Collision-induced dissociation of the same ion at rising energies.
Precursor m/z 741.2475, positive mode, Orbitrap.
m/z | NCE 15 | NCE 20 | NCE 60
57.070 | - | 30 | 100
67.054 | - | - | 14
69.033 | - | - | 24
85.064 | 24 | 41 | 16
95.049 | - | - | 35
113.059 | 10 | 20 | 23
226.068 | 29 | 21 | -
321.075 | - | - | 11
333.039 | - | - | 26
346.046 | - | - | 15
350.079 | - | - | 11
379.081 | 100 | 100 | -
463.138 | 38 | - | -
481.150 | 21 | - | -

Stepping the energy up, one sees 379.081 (C21H15O7+) lose its lead to 57.070 (C4H9+).
- Adduct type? [M+NH4]+
- What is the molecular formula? C34H36F3NO13
- Compound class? Anthracyclines
- So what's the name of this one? Valrubicin
- What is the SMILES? CCCCC(=O)OCC(=O)C1(O)Cc2c(O)c3c(c(O)c2C(OC2CC(NC(=O)C(F)(F)F)C(O)C(C)O2)C1)C(=O)c1c(OC)cccc1C3=O
